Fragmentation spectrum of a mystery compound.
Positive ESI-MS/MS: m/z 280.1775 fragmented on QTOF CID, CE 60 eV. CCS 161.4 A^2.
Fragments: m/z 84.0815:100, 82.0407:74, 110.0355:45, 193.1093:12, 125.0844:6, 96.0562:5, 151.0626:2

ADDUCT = [M+H]+
FORMULA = C13H21N5O2
SMILES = O=C(Cc1nc[nH]n1)N1CCCC1CN1CCOCC1
